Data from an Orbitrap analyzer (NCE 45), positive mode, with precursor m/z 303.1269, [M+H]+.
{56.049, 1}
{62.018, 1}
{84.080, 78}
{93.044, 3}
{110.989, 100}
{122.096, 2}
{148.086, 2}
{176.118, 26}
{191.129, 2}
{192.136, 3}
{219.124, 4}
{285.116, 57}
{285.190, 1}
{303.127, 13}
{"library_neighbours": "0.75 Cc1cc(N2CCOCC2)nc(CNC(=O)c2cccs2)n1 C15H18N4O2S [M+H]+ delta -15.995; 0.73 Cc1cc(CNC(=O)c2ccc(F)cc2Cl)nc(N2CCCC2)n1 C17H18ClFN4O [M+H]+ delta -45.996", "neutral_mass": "302.1201", "candidate_formulas": "C15H18N4OS (-1.7 ppm), C10H18F4N4S (+2.6 ppm), C16H19N2O2P (+4.0 ppm), C11H21ClF2N2O3 (-4.1 ppm); 19 CHNOPSFCl formulas within 5 ppm", "formula": "C15H18N4OS", "precursor_ion": "C15H19N4OS+", "diagnostic_ions": "84.080 = tetrahydropyridinium (piperidine type)", "rdbe": "9", "smiles": "O=C(NCc1nccc(N2CCCCC2)n1)c1cccs1"}
